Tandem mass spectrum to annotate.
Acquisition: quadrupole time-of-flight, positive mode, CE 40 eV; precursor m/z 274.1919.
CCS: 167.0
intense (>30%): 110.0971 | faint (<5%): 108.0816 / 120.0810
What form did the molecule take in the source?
[M+H]+
Deduce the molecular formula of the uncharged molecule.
C16H23N3O
Please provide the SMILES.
Cc1cccnc1CCNC(=O)C12CCCN1CCC2
